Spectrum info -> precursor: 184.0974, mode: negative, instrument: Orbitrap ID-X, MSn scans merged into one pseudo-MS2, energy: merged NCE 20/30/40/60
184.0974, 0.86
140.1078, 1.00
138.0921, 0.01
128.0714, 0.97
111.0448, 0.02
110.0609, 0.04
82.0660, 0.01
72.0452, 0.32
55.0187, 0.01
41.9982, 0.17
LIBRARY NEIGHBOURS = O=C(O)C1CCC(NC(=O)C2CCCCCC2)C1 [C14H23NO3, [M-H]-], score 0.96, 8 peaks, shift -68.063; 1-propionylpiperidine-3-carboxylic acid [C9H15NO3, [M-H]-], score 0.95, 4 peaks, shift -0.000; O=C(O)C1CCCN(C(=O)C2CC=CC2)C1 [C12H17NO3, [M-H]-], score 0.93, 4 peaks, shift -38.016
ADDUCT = [M-H]-
FORMULA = C9H15NO3
DIAGNOSTIC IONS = 41.9982 = cyanate
RDBE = 3
GROUPS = carboxylic acid, amide
SMILES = CCC(=O)NC1CCC(C(=O)O)C1
